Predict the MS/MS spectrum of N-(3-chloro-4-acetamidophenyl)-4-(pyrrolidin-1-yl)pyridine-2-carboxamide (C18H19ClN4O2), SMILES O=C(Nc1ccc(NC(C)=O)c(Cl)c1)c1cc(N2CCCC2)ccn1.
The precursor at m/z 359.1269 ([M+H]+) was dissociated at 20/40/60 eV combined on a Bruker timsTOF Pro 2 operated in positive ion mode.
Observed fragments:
m/z 78.0348 0.02; 103.0548 0.02; 105.0453 0.05; 118.0657 0.02; 119.0624 0.04; 120.0812 0.07; 121.0774 0.03; 130.0657 0.05; 132.0689 0.04; 145.0766 0.02; 147.0922 0.92; 165.1028 0.05; 167.0377 0.18; 193.0980 0.07; 341.1169 0.10; 359.1279 1.00.
